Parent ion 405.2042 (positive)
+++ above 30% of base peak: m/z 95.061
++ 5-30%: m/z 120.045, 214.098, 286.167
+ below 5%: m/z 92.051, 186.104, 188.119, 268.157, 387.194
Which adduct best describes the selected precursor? [M+H]+. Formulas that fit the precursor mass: C22H24N6O2 (+2.1 ppm), C21H29ClN4O2 (-2.4 ppm), C14H25F5N6O2 (+2.5 ppm), C17H25ClN10 (+4.2 ppm), C26H28O4 (-4.5 ppm); 108 CHNOPSFCl formulas within 10 ppm. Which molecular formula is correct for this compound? C22H24N6O2. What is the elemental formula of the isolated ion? C22H25N6O2+. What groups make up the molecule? amide; aniline nitrogen; urea; benzene ring; imidazole. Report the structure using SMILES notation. Cc1ccc(NC(=O)c2ccc(NCc3nccn3C)cc2)cc1N1CCNC1=O. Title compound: 4-{[(1-methyl-1H-imidazol-2-yl)methyl]amino}-N-[4-methyl-3-(2-oxoimidazolidin-1-yl)phenyl]benzamide. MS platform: Bruker timsTOF Pro 2. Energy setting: 40 eV. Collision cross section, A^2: 192.5.
